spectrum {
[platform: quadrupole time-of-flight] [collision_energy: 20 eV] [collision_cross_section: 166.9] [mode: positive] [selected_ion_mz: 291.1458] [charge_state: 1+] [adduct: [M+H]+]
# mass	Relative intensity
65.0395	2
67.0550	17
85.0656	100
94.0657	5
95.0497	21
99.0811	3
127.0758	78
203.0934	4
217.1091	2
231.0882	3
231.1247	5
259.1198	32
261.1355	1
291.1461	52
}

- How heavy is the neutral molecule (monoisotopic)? 290.1379
- NEUTRAL_LOSSES: CH4O (methanol) to 259.1198, C4H8O2 (C4H8O2) to 203.0934
- Molecular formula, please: C14H18N4O3
- Calculate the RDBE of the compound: 8
- What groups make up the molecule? methoxy
- Structure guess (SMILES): c1(C2(CCOC)CC2)nc(-c2cnc(OCC)cn2)no1
